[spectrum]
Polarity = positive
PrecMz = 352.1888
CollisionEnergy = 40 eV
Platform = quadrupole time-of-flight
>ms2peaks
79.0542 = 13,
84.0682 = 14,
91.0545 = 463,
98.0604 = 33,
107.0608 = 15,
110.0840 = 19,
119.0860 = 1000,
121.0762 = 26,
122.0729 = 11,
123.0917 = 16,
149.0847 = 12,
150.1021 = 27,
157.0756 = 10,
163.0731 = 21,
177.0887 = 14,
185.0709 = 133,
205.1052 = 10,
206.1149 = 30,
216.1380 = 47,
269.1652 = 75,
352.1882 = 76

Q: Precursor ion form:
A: [M+H]+
Q: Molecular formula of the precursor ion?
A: C18H22N7O+
Q: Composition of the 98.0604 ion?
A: C5H8NO+
Q: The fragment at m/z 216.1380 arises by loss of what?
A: C4H4N6
Q: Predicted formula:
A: C18H21N7O
Q: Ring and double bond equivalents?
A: 12
Q: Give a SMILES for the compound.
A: CC(C)(C(=O)N1CCN(c2ccc3nnnn3n2)CC1)c1ccccc1
